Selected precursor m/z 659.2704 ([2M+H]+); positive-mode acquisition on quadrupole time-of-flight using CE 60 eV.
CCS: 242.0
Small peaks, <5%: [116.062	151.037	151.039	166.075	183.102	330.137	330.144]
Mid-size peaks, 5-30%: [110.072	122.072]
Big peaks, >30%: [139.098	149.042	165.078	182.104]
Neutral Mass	329.1310
Formula	C16H19N5OS
Fragments	182.104 C7H12N5O+, 149.042 C9H9S+, 139.098 C6H11N4+
Smiles	N(Cc1nnc2n1CCC2)C(=O)NC1CCSc2ccccc21
